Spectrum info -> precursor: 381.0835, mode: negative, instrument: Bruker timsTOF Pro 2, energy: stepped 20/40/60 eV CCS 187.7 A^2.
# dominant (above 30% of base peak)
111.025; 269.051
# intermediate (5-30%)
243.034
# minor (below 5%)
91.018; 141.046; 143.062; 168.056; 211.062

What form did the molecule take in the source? [M-H]-
neutral_monoisotopic_mass: 382.0900
Determine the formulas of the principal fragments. 243.034 C11H7N4OS-; 211.062 C11H7N4O-; 111.025 C6H4FO-
m/z 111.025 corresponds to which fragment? C6H4FO-
Loss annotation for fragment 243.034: C8H7FO
Give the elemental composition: C19H15FN4O2S
Output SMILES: O=c1[nH]c(SCCOc2ccc(F)cc2)nc2c1cnn2-c1ccccc1
